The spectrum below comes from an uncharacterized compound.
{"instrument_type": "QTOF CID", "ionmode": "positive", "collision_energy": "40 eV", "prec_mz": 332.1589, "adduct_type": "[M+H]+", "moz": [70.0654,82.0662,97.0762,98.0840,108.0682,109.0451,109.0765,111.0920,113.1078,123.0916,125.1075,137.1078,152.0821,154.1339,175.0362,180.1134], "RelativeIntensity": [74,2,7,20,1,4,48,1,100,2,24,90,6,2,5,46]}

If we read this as [M+H]+, the neutral should be 332.1589 - 1.0073 = 331.1516 Da.
45 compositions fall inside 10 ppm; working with C15H20F3N3O2 (+2.6 ppm; RDBE 6).
Candidate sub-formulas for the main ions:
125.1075 C7H13N2+, loss of C8H8F3NO2
113.1078 C6H13N2+, loss of C9H8F3NO2
109.0765 C6H9N2+, loss of C9H12F3NO2
98.0840 C5H10N2+, loss of C10H11F3NO2
70.0654 C4H8N+, loss of C11H13F3N2O2
Everything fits C(C(=O)NCc1ccccc1OC(F)(F)F)N1CCN(C)CC1, a C15H20F3N3O2 molecule.
